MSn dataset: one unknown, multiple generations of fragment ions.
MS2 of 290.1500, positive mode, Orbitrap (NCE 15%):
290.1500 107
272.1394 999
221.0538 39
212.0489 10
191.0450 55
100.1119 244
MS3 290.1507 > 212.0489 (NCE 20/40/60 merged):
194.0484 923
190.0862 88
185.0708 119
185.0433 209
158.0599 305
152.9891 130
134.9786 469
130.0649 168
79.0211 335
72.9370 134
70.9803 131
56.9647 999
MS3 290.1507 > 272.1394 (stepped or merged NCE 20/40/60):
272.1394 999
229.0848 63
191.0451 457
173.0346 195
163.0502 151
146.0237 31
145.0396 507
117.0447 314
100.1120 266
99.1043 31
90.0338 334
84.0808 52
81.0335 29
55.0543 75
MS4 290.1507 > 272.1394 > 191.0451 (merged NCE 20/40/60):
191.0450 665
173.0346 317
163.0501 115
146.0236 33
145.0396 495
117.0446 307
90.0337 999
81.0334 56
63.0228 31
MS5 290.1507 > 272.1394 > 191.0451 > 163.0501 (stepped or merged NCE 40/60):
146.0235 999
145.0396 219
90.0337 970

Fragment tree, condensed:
C15H20N3O3+ -(H2O)-> C15H18N3O2+
Question: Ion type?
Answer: [M+H]+
Question: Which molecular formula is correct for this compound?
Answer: C15H19N3O3
Question: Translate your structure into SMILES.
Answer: CCN(CC(C)(C)O)C(=O)c1n[nH]c(=O)c2ccccc12
